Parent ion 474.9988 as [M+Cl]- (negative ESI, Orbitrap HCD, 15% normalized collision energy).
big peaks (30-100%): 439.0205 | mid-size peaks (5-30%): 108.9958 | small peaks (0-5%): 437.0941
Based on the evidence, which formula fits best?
C17H15BrF2N4O3
Deduce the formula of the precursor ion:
C17H15BrClF2N4O3-
Chemical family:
Benzenoids > Benzene and substituted derivatives > Benzoic acids and derivatives
Structure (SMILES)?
Cn1cnc2c(F)c(Nc3ccc(Br)cc3F)c(C(=O)NOCCO)cc21
Substance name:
Binimetinib
